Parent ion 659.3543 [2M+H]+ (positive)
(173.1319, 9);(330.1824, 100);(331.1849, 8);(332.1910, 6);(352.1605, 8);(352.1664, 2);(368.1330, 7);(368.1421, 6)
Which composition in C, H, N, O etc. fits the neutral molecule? C18H23N3O3. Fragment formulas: 330.1824 C18H24N3O3+; 173.1319 C13H17+. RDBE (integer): 9. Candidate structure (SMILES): O=c1oc(C)nn1CC(=O)N1CCCC(C)C1c1ccc(C)cc1. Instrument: Bruker timsTOF Pro 2. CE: 20 eV. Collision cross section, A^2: 244.8.
